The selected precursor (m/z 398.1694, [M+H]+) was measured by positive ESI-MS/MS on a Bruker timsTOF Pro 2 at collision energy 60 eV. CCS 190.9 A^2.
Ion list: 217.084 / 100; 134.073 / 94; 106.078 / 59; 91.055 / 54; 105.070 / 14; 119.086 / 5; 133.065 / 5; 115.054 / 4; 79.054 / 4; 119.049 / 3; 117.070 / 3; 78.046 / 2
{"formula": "C19H22F3N3O3", "smiles": "Cc1cc(CN(C)C(=O)c2nc(C)c(C)[nH]c2=O)cc(C)c1OCC(F)(F)F"}
